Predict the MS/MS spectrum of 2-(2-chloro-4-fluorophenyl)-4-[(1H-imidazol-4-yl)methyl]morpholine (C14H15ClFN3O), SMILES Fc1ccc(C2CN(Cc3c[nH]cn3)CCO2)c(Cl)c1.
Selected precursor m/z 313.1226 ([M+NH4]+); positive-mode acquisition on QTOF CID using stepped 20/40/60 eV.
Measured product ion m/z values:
296.096 999 C14H16ClFN3O+
121.029 696
313.123 526
184.991 522
137.024 209
214.017 49
149.061 46
84.081 39 C5H10N+
112.112 38
95.086 28
254.049 27
107.013 23
CCS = 170.9
